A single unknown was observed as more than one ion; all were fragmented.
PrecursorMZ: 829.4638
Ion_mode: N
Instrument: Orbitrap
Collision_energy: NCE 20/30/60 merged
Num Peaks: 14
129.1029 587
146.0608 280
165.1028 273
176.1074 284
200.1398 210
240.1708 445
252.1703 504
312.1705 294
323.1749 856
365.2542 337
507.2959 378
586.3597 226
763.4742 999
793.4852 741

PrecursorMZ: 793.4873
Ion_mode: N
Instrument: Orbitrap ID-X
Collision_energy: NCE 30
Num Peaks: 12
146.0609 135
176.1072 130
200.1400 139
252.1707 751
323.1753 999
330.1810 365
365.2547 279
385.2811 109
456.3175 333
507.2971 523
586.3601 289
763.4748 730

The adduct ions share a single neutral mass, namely 794.4944 from 829.4638 as [M+Cl]-; 794.4946 from 793.4873 as [M-H]-.
FORMULA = C43H66N6O8
FRAGMENTS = from the [M+Cl]- precursor, 793.4852 C43H65N6O8-, 763.4742 C42H63N6O7-, 240.1708 C12H22N3O2-, 176.1074 C11H14NO-, 129.1029 C6H13N2O-
SMILES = CCN(CC)CCCCC(NC(=O)C(CC(C)C)NC(=O)C(C)NC(=O)C(Cc1ccccc1)NC(=O)c1ccc(C(C)(C)C)cc1)C(=O)NC(CO)C(=O)OC
